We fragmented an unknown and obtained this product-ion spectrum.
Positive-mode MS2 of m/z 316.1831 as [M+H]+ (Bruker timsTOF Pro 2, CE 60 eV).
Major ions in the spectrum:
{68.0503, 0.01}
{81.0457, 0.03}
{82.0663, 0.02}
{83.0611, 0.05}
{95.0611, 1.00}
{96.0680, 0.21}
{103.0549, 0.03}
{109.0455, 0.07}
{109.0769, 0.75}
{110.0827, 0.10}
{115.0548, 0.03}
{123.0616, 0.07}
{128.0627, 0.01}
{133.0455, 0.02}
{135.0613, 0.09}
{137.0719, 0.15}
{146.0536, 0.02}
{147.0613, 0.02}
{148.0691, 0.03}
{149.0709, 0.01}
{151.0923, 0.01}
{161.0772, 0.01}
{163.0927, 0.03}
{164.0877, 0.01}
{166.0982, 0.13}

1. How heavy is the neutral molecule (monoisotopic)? 315.1747
2. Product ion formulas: 166.0982 C8H12N3O+; 163.0927 C11H12F+; 148.0691 C10H9F+; 137.0719 C7H9N2O+; 135.0613 C9H8F+; 123.0616 C8H8F+; 109.0455 C7H6F+; 83.0611 C4H7N2+
3. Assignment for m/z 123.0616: C8H8F+
4. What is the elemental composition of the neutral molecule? C18H22FN3O
5. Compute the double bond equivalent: 9
6. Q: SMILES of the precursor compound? CC1CN(C(=O)CCc2cncn2C)CCc2ccc(F)cc21
